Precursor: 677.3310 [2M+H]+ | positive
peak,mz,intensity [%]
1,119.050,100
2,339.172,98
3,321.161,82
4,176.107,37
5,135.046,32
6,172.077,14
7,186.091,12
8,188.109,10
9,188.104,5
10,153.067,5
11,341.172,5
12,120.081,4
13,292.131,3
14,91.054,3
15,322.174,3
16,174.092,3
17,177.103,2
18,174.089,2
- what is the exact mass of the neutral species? 338.1630
- Best-fit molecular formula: C20H22N2O3
- Index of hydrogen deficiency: 11
- Functional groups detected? amide; lactam; alcohol; benzene ring
- Top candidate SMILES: C1(c2ccccc2)C(CNC(=O)c2cccc(CO)c2)CC(=O)N1C
- Which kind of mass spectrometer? Bruker timsTOF Pro 2
- Collision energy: 40 eV
- CCS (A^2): 258.6
